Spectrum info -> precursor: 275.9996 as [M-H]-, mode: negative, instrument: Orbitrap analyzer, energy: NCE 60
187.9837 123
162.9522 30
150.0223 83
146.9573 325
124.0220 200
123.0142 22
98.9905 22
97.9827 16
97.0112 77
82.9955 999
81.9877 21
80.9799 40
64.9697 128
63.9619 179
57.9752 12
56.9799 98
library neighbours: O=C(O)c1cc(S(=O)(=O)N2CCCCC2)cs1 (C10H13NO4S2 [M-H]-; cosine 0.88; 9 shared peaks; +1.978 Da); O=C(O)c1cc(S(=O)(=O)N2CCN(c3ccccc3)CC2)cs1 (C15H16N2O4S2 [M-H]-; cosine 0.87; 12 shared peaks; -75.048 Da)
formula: C9H11NO5S2
groups: carboxylic acid, sulfonamide, morpholine, thiophene
smiles: O=C(O)c1cc(S(=O)(=O)N2CCOCC2)cs1
